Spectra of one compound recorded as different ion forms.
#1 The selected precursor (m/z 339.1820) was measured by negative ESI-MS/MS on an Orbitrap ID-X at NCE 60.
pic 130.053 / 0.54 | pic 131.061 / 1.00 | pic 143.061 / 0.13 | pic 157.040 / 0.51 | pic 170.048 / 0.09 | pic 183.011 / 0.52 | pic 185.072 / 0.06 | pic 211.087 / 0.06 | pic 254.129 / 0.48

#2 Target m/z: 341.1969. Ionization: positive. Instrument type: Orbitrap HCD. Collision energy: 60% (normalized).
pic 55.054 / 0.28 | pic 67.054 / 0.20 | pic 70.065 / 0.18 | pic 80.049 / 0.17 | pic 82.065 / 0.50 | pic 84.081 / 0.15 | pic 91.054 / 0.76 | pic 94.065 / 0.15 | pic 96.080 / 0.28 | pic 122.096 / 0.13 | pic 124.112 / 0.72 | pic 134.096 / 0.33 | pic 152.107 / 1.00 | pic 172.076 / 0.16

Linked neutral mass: 340.1893 from 339.1820 as [M-H]-, 340.1896 from 341.1969 as [M+H]+
What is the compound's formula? C19H24N4O2
Give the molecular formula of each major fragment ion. from the [M-H]- precursor, 254.129 C15H16N3O-, 157.040 C9H5N2O-, 143.061 C9H7N2-, 131.061 C8H7N2-, 130.053 C8H6N2-
Canonical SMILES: CNC(=O)c1cc2cc(NC(=O)C3CCN(C4CC4)CC3)ccc2[nH]1
